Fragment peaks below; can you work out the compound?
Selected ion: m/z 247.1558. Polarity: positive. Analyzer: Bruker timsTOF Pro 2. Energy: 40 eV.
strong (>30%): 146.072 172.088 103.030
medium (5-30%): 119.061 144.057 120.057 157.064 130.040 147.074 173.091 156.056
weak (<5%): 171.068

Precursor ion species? [M+H]+
Formula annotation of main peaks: 172.088 C10H10N3+; 156.056 C9H6N3+; 146.072 C8H8N3+; 144.057 C8H6N3+; 130.040 C7H4N3+; 120.057 C6H6N3+; 119.061 C7H7N2+; 103.030 C6H3N2+
What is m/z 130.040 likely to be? C7H4N3+
Determine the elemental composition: C13H18N4O
Candidate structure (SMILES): COCCN1CCN(c2ccc(C#N)cn2)CC1
Name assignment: 6-[4-(2-methoxyethyl)piperazin-1-yl]pyridine-3-carbonitrile
